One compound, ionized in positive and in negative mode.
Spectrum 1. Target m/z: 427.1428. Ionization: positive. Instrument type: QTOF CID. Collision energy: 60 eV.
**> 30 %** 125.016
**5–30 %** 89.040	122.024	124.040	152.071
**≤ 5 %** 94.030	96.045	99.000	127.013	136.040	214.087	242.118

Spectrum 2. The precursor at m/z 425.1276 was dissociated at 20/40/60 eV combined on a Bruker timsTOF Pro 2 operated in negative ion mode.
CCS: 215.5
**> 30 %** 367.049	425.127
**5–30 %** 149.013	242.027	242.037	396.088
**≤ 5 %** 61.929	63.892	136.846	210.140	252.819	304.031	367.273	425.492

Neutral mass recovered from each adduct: 426.1355 from 427.1428 as [M+H]+, 426.1349 from 425.1276 as [M-H]-.
- Top-ranked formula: C23H23ClN2O4
- Fragment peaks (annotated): from the [M-H]- precursor, 396.088 C21H17ClN2O4-, 367.049 C19H12ClN2O4-
- Identify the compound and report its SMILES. CCOc1ccc(OCC)c(NC(=O)c2ccc(=O)n(Cc3ccccc3Cl)c2)c1
- Name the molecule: 1-[(2-chlorophenyl)methyl]-N-(2,5-diethoxyphenyl)-6-oxo-1,6-dihydropyridine-3-carboxamide
